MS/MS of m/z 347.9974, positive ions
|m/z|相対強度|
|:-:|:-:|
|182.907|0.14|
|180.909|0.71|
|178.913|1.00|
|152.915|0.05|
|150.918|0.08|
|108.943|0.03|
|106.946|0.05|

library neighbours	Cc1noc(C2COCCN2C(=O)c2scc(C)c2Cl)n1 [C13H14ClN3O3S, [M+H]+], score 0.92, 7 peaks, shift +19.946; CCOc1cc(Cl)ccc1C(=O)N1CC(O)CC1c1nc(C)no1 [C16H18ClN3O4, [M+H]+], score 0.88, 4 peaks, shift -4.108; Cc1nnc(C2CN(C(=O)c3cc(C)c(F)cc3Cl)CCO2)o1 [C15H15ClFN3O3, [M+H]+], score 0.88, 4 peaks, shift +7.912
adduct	[M+H]+
formula	C12H11Cl2N3O3S
smiles	Cc1noc(C2CC(O)CN2C(=O)c2cc(Cl)sc2Cl)n1
instrument	Bruker timsTOF Pro 2
collision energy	40 eV
ccs	171.4
